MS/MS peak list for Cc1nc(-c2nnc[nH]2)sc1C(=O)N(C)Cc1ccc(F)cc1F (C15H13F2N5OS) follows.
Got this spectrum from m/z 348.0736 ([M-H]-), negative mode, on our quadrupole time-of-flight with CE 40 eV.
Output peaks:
{93.021, 100}|{348.073, 57} "C15H12F2N5OS-"|{178.029, 35}|{192.011, 6} "C7H4N4OS-"|{164.016, 5}|{177.024, 5} "C7H5N4S-"|{165.024, 4} "C6H5N4S-"|{204.035, 2} "C8H6N5S-"
